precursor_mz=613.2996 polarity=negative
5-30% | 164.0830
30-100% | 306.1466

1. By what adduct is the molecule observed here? [2M-H]-
2. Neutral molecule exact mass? 307.1532
3. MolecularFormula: C15H21N3O4
4. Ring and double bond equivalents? 7
5. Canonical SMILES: Cn1cncc1C1CC1C(=O)NC1(CC(=O)O)CCCOC1
6. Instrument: Bruker timsTOF Pro 2
7. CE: 20/40/60 eV combined
8. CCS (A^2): 238.3
